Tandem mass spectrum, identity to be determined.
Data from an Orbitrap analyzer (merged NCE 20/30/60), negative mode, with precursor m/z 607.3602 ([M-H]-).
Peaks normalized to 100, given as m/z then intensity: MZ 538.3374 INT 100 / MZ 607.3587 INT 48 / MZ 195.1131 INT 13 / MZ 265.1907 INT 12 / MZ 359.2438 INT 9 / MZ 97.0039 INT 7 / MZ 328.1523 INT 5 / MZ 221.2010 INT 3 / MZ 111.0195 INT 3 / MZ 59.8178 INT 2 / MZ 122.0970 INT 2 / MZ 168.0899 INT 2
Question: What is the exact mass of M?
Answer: 608.3686
Question: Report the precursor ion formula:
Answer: C33H47N6O5-
Question: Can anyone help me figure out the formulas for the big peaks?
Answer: 538.3374 C30H44N5O4-; 359.2438 C20H31N4O2-; 265.1907 C15H25N2O2-; 195.1131 C10H15N2O2-
Question: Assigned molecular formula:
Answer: C33H48N6O5
Question: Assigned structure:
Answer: O=C(NC(CC1CCCCC1)C(=O)NC(C(=O)NCc1cccc(C(=O)N2CCC(CN)CC2)c1)C(C)CC)c1ccno1
